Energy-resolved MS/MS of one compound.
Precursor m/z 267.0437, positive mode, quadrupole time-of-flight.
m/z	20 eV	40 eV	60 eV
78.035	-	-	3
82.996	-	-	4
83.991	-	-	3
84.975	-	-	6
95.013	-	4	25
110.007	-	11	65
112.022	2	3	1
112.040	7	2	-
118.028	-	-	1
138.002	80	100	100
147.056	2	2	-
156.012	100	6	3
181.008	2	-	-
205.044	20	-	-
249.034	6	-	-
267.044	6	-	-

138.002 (C6H4NOS+) becomes the base peak at high energy, while 156.012 (C6H6NO2S+) holds that role at low energy.
Identify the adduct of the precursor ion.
[M+H]+
Major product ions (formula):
205.044 C10H9N2OS+; 156.012 C6H6NO2S+; 138.002 C6H4NOS+; 110.007 C5H4NS+; 95.013 C5H3O2+
Which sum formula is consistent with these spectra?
C11H10N2O4S
Enter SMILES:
C(Cc1nc(C(=O)O)cs1)NC(=O)c1ccco1
